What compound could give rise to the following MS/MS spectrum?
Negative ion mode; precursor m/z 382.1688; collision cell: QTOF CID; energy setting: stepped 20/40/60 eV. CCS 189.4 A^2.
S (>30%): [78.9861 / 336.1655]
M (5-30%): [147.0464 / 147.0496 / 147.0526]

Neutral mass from [M+HCOO]-: 382.1688 - 44.9982 = 337.1706 Da.
Of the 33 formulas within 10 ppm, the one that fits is C18H27NO3S (-1.7 ppm, RDBE 6).
Explaining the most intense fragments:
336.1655 C18H26NO3S-, loss of formic acid from the adduct (CH2O2)
147.0496 C6H11O2S-, loss of C13H17NO3
78.9861 CH3O2S-, loss of C18H25NO3
Bond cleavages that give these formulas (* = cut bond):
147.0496 *CS(=O)(=O)C1CCCC1
78.9861 *CS(*)(=O)=O
Final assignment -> 2-(cyclopentanesulfonyl)-N-[2-methyl-2-(4-methylphenyl)propyl]acetamide, C18H27NO3S, Cc1ccc(C(C)(C)CNC(=O)CS(=O)(=O)C2CCCC2)cc1
